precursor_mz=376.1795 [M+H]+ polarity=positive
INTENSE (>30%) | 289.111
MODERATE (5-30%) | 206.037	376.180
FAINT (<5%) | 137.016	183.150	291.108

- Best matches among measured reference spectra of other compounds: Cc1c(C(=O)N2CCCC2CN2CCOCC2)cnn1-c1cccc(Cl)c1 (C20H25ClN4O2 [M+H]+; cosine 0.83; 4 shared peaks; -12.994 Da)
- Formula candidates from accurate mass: C20H26ClN3O2 (+2.3 ppm), C14H28ClF2N3O4 (-3.8 ppm), C15H23F6N3O (-6.2 ppm); 73 CHNOPSFCl formulas within 10 ppm
- Based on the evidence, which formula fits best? C20H26ClN3O2
- Annotated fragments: 289.111 C16H18ClN2O+; 206.037 C11H9ClNO+
- what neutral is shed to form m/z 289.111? C4H9NO
- 2D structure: CCNC(=O)CC1CCCCN1Cc1nc(C)c(-c2ccc(Cl)cc2)o1
- Name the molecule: 2-(1-{[5-(4-chlorophenyl)-4-methyl-1,3-oxazol-2-yl]methyl}piperidin-2-yl)-N-ethylacetamide
- MS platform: Bruker timsTOF Pro 2
- Energy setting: 20 eV
- Collision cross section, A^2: 196.7
